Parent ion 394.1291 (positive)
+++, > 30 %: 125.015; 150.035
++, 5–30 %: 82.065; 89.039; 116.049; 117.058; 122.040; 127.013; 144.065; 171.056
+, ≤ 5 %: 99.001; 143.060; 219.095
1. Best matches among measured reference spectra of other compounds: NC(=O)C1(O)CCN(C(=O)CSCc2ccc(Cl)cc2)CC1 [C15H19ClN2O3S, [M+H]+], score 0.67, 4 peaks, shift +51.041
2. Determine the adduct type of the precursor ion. [M+Na]+
3. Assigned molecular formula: C18H18FN5O3
4. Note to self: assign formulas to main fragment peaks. 171.056 C10H7N2O+, 150.035 C8H5FNO+, 82.065 C5H8N+
5. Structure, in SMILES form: O=C(NC1CC1)c1noc(C2CCCN2Cc2nc3cc(F)ccc3o2)n1
6. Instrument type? Bruker timsTOF Pro 2
7. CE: 60 eV
8. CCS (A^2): 192.4
